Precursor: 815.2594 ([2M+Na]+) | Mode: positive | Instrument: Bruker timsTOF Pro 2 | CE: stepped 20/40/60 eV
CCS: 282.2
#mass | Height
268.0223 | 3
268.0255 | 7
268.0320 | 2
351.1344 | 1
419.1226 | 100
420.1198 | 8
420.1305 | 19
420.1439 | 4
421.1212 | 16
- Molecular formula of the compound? C18H24N2O6S
